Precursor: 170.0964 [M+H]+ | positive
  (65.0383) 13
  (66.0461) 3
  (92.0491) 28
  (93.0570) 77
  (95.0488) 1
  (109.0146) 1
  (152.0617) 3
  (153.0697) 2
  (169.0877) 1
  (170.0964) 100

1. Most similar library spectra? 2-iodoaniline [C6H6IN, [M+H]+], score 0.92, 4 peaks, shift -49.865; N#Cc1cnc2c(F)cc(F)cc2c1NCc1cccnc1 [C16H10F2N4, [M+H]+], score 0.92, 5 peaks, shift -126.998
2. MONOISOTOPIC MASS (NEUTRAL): 169.0891
3. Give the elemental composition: C12H11N
4. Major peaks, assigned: 152.0617 C12H8+; 93.0570 C6H7N+; 92.0491 C6H6N+
5. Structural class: Benzenoids / Benzene and substituted derivatives
6. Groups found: aniline nitrogen, benzene ring
7. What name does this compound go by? Diphenylamine
8. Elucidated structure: c1ccc(Nc2ccccc2)cc1
9. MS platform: Orbitrap ID-X
10. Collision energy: NCE 20/45/60 merged
